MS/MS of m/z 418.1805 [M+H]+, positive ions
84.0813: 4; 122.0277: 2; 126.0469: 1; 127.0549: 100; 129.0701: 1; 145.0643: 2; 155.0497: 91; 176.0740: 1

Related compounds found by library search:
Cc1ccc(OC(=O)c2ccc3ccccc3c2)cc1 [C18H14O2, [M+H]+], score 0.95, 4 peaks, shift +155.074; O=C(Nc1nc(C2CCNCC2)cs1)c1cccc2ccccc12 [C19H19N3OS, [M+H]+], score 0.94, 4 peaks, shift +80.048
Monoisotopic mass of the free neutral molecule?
417.1722
Formula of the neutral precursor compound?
C21H27N3O4S
Q: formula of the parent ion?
C21H28N3O4S+
Substructure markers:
84.0813 = tetrahydropyridinium (piperidine type)
SMILES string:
CCS(=O)(=O)N1CCC(NC(=O)CCNC(=O)c2ccc3ccccc3c2)CC1
MS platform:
Bruker timsTOF Pro 2
Energy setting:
60 eV
Collision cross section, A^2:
203.6
